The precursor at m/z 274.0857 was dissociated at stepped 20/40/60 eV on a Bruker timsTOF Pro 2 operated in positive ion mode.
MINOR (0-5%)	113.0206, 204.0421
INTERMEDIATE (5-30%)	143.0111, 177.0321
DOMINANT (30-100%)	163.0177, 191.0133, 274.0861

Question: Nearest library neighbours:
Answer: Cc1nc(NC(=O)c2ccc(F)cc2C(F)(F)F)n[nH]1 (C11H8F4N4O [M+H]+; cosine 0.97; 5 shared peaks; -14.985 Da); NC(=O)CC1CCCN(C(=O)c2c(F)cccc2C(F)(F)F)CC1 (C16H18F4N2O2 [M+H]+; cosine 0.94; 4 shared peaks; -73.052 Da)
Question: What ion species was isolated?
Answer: [M+H-NH3]+
Question: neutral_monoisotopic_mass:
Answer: 290.1042
Question: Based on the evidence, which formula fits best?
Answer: C13H14F4N2O
Question: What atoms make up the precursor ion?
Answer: C13H12F4NO+
Question: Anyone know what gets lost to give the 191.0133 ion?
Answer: C5H9N
Question: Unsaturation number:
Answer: 6
Question: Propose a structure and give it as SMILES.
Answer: NCC1CCCN1C(=O)c1cccc(C(F)(F)F)c1F
